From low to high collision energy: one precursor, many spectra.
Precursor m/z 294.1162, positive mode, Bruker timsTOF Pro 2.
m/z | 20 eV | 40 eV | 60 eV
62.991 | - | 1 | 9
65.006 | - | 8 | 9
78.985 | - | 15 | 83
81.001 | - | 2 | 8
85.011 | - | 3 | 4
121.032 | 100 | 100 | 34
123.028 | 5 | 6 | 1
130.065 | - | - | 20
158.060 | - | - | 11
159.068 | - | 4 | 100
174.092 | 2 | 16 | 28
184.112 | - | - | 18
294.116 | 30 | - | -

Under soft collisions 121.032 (C4H9O2S+) leads; under hard collisions 159.068 (C10H9NO+) leads.
1. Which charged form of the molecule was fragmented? [M+H]+
2. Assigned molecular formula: C15H19NO3S
3. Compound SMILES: CCc1cc(OCCCS(C)(=O)=O)c2ccccc2n1
